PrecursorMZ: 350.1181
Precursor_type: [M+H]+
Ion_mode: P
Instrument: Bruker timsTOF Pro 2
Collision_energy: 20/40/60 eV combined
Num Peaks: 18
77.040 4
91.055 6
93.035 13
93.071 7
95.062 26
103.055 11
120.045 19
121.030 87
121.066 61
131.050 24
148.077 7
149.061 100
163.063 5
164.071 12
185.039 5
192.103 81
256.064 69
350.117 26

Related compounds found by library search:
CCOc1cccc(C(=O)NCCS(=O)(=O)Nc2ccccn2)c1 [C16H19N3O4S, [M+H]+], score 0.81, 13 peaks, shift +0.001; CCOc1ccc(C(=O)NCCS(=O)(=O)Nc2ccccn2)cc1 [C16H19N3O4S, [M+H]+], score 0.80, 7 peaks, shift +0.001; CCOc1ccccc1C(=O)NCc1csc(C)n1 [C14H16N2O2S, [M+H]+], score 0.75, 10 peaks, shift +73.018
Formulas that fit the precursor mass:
C17H15N7S (-0.4 ppm), C14H24NO5PS (-1.3 ppm), C12H18F2N5O3P (-2.0 ppm), C16H19N3O4S (+3.4 ppm), C18H17F2NO4 (-5.0 ppm); 86 CHNOPSFCl formulas within 10 ppm
Give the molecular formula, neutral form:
C16H19N3O4S
Deduced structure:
CCOc1ccccc1C(=O)NCCS(=O)(=O)Nc1ccccn1
Annotated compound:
2-ethoxy-N-{2-[(pyridin-2-yl)sulfamoyl]ethyl}benzamide
